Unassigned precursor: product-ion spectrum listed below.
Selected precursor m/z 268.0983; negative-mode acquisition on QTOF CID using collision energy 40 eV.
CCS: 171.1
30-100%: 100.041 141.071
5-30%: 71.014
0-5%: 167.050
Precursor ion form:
[M-H]-
Mass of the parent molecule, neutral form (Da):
269.1052
Report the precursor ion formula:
C16H14NO3-
Assign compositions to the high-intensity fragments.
141.071 C11H9-, 100.041 C4H6NO2-, 71.014 C3H3O2-
What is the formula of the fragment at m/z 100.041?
C4H6NO2-
The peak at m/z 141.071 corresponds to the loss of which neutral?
C5H5NO3
Formula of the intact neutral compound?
C16H15NO3
Total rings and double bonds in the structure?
10
List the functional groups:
carboxylic acid, amide, benzene ring
Proposed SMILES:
O=C(O)C1CN(C(=O)Cc2cccc3ccccc23)C1
What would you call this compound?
1-[2-(naphthalen-1-yl)acetyl]azetidine-3-carboxylic acid
